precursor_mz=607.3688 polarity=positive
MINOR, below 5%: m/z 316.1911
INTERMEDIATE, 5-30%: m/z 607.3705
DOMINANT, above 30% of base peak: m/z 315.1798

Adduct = [2M+Na]+
Formula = C15H24N4O2
Fragments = 315.1798 C15H24N4NaO2+
Rdbe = 6
Instrument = Bruker timsTOF Pro 2
Collision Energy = stepped 20/40/60 eV
Ccs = 257.4
